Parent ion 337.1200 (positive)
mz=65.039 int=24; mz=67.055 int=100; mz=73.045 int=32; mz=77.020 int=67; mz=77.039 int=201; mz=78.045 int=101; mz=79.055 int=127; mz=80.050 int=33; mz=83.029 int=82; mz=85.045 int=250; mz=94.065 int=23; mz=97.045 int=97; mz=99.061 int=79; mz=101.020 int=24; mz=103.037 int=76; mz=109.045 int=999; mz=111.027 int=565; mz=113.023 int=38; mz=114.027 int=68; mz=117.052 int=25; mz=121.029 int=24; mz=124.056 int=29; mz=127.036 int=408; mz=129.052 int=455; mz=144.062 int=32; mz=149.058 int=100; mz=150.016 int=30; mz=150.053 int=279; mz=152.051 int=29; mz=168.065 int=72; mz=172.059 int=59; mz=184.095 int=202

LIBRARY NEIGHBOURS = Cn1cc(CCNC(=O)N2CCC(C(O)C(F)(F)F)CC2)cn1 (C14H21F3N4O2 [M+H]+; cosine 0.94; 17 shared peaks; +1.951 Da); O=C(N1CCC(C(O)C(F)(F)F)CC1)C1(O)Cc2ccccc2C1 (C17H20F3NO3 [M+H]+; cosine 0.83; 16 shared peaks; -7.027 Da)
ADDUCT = [M+H]+
FORMULA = C14H19F3N2O2S
FRAGMENTS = 129.052 C4H8F3O+; 111.027 C6H7S+; 109.045 C4H7F2O+
GROUPS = alcohol, urea, piperidine, thiophene, trifluoromethyl
SMILES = O=C(NCCc1cccs1)N1CCC(C(O)C(F)(F)F)CC1
NAME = N-[2-(thiophen-2-yl)ethyl]-4-(2,2,2-trifluoro-1-hydroxyethyl)piperidine-1-carboxamide
INSTRUMENT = Bruker timsTOF Pro 2
COLLISION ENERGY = 60 eV
CCS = 171.9
